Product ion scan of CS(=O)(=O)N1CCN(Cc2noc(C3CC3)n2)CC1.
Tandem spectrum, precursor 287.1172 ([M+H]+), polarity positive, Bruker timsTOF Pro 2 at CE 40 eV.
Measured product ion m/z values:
strong (>30%): 97.0767 [C5H9N2+] 177.0697 [C6H13N2O2S+]
medium (5-30%): 83.0609 [C4H7N2+]
Collision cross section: 165.4
